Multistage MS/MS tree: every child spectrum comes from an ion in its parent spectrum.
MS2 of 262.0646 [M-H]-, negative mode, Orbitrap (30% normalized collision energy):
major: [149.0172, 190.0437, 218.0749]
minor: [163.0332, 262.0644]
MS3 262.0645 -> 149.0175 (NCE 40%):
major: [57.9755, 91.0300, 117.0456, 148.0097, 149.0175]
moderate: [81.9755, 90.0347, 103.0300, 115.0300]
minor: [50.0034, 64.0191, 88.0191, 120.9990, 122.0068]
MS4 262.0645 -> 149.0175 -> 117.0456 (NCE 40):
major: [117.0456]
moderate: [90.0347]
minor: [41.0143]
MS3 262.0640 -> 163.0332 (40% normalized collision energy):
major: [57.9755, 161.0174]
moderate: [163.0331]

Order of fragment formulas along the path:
C12H12N3O2S- -(C5H7NO2)-> C7H5N2S- -(S)-> C7H5N2-
C12H12N3O2S- -(C4H5NO2)-> C8H7N2S-
1. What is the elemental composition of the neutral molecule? C12H13N3O2S
2. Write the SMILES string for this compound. Cc1cc2c(N3CCCC3C(=O)O)ncnc2s1
3. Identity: 1-{6-methylthieno[2,3-d]pyrimidin-4-yl}pyrrolidine-2-carboxylic acid
